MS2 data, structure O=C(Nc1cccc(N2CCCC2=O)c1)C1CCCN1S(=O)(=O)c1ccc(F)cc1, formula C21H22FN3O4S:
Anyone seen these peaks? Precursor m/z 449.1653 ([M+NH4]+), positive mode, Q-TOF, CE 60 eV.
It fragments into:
1) 228.0516 <88>
2) 228.0450 <89>
3) 160.9858 <28>
4) 158.9917 <812>
5) 123.0360 <134>
6) 111.0230 <23>
7) 95.0293 <1000>
8) 75.0245 <25>
9) 75.0220 <51>
10) 74.0150 <23>
CCS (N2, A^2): 203.8
